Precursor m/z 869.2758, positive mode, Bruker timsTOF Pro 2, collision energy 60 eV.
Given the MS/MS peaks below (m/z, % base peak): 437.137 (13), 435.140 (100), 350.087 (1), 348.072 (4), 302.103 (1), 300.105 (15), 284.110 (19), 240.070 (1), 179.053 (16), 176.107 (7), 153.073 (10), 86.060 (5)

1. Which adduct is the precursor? [2M+H]+
2. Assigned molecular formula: C21H26N2O4S2
3. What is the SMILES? O=C(NCc1ccc(S(=O)(=O)N2CCOCC2)cc1)c1cc2c(s1)CCCCC2
